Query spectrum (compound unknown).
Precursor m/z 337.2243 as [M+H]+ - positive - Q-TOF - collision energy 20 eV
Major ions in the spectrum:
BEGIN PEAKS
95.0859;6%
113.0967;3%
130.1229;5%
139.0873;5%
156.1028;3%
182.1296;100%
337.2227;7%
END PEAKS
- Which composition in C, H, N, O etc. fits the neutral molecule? C17H28N4O3
- Which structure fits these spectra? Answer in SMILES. c1(C(C)NC(=O)NC2CCCCC2CO)nc(C2CCCC2)no1
